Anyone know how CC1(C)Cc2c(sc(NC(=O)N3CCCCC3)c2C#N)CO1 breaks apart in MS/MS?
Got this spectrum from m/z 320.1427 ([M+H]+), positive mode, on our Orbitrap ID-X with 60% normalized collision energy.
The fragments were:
(41.0384; 10)
(69.0695; 100)
(70.0648; 3)
(84.0804; 6)
(86.0960; 15)
(112.0753; 46)
